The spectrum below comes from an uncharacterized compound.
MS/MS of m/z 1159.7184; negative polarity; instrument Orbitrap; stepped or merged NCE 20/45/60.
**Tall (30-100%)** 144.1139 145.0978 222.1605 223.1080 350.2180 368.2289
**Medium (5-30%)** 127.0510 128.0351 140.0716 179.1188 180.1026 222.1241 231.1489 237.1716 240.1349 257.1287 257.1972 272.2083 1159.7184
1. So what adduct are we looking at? [M-H]-
2. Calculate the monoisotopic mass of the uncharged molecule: 1160.7281
3. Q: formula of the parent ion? C55H95N14O13-
4. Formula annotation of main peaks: 257.1287 C15H17N2O2-; 240.1349 C11H18N3O3-; 145.0978 C6H13N2O2-; 144.1139 C6H14N3O-
5. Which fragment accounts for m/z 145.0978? C6H13N2O2-
6. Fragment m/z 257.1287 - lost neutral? C40H78N12O11
7. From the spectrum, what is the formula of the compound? C55H96N14O13
8. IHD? 15
9. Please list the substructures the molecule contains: carboxylic acid, amide, primary amine, benzene ring
10. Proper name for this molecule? Gap19
11. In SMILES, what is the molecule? CCC(C)C(NC(=O)C(CCC(=O)O)NC(=O)C(NC(=O)C(CCC(N)=O)NC(=O)C(N)CCCCN)C(C)CC)C(=O)NC(CCCCN)C(=O)NC(CCCCN)C(=O)NC(Cc1ccccc1)C(=O)NC(CCCCN)C(=O)O
